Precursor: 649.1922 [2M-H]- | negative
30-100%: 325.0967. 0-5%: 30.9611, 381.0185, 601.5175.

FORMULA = C15H19NO5S
PRECURSOR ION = C30H37N2O10S2-
INSTRUMENT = Bruker timsTOF Pro 2
COLLISION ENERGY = 40 eV
CCS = 231.2
